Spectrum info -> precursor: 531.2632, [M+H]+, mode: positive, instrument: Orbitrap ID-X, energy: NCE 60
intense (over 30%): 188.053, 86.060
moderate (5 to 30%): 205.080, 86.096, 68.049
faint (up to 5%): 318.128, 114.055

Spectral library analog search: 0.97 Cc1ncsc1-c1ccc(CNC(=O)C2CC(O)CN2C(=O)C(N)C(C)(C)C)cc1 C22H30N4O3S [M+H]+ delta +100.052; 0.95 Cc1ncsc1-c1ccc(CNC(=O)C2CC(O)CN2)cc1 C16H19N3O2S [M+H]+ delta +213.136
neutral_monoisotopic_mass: 530.2563
Candidate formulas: C27H38N4O5S (-0.7 ppm), C22H37Cl2FN10 (-0.9 ppm), C35H34N2O3 (-1.9 ppm); 144 CHNOPSFCl formulas within 5 ppm
Q: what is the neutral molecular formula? C27H38N4O5S
Fragment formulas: 205.080 C11H13N2S+, 188.053 C11H10NS+, 86.096 C5H12N+, 86.060 C4H8NO+, 68.049 C4H6N+
Compound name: (S,R,S)-AHPC-Boc
What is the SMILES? Cc1ncsc1-c1ccc(CNC(=O)C2CC(O)CN2C(=O)C(NC(=O)OC(C)(C)C)C(C)(C)C)cc1
